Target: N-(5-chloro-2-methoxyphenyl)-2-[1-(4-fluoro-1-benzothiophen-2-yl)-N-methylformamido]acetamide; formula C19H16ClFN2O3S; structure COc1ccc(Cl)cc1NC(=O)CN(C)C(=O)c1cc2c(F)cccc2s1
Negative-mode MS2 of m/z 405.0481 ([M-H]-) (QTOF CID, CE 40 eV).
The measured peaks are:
140.999(30%)  151.003(100%)(C8H4FS-)  165.018(26%)  167.986(44%)  207.016(15%)  222.039(9%)(C11H9FNOS-)  232.995(10%)  238.015(16%)
CCS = 193.2
